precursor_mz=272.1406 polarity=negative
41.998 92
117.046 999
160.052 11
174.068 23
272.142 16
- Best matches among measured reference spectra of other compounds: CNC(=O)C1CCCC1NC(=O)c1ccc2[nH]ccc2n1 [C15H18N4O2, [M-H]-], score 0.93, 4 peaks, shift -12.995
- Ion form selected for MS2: [M-H]-
- Formula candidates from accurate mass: C7H21ClFN7O (-0.5 ppm), C15H19N3O2 (+0.5 ppm), C8H19N9S (-2.0 ppm), C12H23ClF3N (+2.8 ppm), C12H20FN3O3 (-3.6 ppm); 7 CHNOPSFCl formulas within 5 ppm
- Deduce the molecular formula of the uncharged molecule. C15H19N3O2
- For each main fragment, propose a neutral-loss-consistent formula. 117.046 C7H5N2-, 41.998 CNO-
- Substructure-indicative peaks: 41.998 = cyanate
- Calculate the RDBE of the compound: 8
- SMILES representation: O=C(NCC(O)C1CCCC1)c1cc2cccnc2[nH]1
- Instrument: Orbitrap ID-X
- Collision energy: 45% (normalized)
